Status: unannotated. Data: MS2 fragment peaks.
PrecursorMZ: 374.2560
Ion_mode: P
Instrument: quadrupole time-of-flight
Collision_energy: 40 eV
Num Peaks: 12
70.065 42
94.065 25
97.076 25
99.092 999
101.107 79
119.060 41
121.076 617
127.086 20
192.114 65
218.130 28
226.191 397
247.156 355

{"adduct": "[M+H]+", "formula": "C20H31N5O2", "smiles": "C1CCCCC1NC(=O)CN1CCN(C(=O)C2CCc3cn[nH]c3C2)CC1"}
